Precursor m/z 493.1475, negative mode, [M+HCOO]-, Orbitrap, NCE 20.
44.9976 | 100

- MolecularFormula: C20H22F2N6O2S
- In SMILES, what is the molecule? Cc1ccc(S(=O)(=O)N2CCN(Cc3nnnn3-c3ccc(F)c(F)c3)CC2)c(C)c1
